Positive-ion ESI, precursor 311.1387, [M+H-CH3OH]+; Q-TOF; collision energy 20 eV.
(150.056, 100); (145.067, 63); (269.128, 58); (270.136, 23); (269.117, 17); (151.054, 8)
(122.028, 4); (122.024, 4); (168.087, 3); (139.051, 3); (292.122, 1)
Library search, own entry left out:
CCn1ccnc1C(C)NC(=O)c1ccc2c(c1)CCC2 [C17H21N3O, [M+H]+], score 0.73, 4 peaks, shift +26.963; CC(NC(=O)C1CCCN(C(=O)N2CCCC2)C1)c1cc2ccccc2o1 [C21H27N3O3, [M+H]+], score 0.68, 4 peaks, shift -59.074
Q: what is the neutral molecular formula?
C19H22N2O4
In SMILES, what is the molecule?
CCOc1ncccc1C(=O)NC(CC(=O)OC)c1ccc(C)cc1
